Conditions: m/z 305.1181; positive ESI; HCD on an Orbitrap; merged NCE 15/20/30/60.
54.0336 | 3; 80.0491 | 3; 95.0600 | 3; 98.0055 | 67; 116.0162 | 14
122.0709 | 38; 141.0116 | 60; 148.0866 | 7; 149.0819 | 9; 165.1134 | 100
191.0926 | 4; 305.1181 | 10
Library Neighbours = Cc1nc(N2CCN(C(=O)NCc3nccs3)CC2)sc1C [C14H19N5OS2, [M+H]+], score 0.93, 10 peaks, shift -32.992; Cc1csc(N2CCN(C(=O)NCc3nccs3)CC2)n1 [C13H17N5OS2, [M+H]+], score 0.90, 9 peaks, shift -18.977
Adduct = [M+H]+
Neutral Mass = 304.1106
Formula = C13H16N6OS
Smiles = O=C(NCc1nccs1)N1CCN(c2ncccn2)CC1
